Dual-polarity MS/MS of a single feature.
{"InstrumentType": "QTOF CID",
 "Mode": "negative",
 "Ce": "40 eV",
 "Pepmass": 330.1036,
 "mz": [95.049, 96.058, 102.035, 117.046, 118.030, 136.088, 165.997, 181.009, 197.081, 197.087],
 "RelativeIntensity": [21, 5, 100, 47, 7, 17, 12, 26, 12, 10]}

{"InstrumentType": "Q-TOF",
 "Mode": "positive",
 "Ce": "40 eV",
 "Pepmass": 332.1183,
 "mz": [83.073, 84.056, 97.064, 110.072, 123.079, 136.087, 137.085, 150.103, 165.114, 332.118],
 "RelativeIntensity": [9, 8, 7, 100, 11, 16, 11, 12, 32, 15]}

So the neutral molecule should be 331.1109 from 330.1036 as [M-H]-; 331.1110 from 332.1183 as [M+H]+.
Formula	C15H17N5O2S
Fragments	from the [M-H]- precursor, 181.009 C7H5N2O2S-, 165.997 C7H4NO2S-, 136.088 C7H10N3-, 117.046 C7H5N2-, 102.035 C7H4N-
Smiles	Cc1nc(C2CCCN(S(=O)(=O)c3ccccc3C#N)C2)n[nH]1
